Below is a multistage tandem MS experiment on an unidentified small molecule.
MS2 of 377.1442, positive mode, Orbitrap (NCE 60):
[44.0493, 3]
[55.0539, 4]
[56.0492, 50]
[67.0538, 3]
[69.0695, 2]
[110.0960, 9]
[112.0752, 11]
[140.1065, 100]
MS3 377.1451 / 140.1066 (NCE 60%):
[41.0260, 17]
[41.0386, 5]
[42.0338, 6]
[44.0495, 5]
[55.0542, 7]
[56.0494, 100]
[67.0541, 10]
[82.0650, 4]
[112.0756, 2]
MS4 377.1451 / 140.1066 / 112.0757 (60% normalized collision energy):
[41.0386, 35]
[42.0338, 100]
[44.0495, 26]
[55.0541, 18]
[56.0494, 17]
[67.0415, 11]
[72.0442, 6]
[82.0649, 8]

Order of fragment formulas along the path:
C18H22FN4O2S+, minus C10H8FN3OS gives C8H14NO+, minus C2H4 gives C6H10NO+
Selected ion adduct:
[M+H]+
Formula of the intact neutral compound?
C18H21FN4O2S
In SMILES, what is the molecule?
O=C(NCc1ccc(F)cc1)c1nnc(CN2CCOC3(CCC3)C2)s1
